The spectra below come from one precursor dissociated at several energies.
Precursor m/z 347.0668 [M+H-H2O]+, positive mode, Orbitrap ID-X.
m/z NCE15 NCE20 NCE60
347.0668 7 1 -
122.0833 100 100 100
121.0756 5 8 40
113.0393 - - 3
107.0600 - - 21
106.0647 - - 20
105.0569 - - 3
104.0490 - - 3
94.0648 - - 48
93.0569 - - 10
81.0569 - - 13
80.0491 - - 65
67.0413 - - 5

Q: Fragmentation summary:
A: 122.0833 C7H10N2+; 121.0756 C7H9N2+; 107.0600 C6H7N2+; 106.0647 C7H8N+; 94.0648 C6H8N+; 93.0569 C6H7N+; 81.0569 C5H7N+; 80.0491 C5H6N+
Q: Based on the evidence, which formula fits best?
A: C14H15F3N2O4S
Q: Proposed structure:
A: FC(F)(F)Oc1ccc(S(=O)(=O)NCC(O)c2cccn2C)cc1
